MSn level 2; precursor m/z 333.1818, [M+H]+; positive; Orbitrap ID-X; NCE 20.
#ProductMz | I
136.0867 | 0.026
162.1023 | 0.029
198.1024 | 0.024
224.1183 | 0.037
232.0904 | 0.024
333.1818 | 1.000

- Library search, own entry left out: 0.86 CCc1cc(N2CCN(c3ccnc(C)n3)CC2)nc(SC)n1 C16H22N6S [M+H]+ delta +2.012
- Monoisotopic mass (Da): 332.1749
- Candidate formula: C19H20N6
- Note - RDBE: 13
- Structure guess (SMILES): C1CN(c2cc(-c3ccccc3)ncn2)CCN1c1ccnc(C)n1
